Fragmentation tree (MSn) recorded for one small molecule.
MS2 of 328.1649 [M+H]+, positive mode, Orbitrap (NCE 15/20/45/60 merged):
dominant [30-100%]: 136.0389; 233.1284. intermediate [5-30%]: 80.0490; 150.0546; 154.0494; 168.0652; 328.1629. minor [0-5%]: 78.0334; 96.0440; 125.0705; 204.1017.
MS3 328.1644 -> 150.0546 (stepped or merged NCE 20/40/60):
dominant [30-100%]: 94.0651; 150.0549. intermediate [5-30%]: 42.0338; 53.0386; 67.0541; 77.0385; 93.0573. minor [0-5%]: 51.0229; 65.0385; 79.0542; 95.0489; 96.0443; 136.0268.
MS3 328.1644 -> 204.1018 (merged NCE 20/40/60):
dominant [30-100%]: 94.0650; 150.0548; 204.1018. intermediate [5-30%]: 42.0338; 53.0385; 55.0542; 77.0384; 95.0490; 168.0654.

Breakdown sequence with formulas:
C18H22N3O3+ -(C10H14N2O)-> C8H8NO2+
C18H22N3O3+ -(C6H8N2O)-> C12H14NO2+
Formula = C18H21N3O3
Smiles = c1cnccc1OCC1CCCN(C(=O)c2cccnc2OC)C1
